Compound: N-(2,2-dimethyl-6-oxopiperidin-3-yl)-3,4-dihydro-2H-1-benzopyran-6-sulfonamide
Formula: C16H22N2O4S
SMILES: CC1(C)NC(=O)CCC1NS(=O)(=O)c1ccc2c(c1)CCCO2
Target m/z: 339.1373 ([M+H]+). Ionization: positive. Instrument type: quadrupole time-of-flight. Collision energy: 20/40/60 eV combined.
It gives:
m/z = 197.0274 intensity = 100 assignment = C9H9O3S+
m/z = 133.0654 intensity = 47 assignment = C9H9O+
m/z = 339.1382 intensity = 42 assignment = C16H23N2O4S+
m/z = 105.0709 intensity = 33 assignment = C8H9+
m/z = 126.0922 intensity = 33 assignment = C7H12NO+
m/z = 149.0604 intensity = 23
m/z = 322.1115 intensity = 13 assignment = C16H20NO4S+
m/z = 103.0550 intensity = 10 assignment = C8H7+
m/z = 77.0396 intensity = 10 assignment = C6H5+
m/z = 79.0554 intensity = 9 assignment = C6H7+
m/z = 161.0716 intensity = 9
m/z = 105.0344 intensity = 7 assignment = C7H5O+
m/z = 125.1081 intensity = 5 assignment = C7H13N2+
m/z = 84.0822 intensity = 4 assignment = C5H10N+
m/z = 124.0761 intensity = 4 assignment = C7H10NO+
m/z = 110.0609 intensity = 3 assignment = C6H8NO+
Ion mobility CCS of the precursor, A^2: 181.4
